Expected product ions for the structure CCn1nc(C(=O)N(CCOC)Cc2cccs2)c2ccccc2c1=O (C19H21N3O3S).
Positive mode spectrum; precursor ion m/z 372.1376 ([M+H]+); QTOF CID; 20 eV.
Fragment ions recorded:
major:
372.1382 [C19H22N3O3S+] 97.0113 [C5H5S+]
moderate:
201.0668 [C11H9N2O2+] 171.0716 [C8H13NOS+]
minor:
297.0701 [C16H13N2O2S+] 288.1355 [C15H18N3O3+] 99.0074
Ion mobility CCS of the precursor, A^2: 182.1
